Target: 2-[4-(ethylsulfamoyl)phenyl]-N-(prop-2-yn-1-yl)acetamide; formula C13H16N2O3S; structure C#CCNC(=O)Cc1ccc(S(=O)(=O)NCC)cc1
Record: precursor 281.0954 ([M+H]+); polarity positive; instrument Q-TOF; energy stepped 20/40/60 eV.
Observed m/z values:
+++ [>30%]: m/z 134.097, 172.076
++ [5-30%]: m/z 79.980, 89.039, 91.054, 106.065, 115.055, 143.073, 144.081, 200.082, 236.038, 281.096
CCS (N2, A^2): 171.9
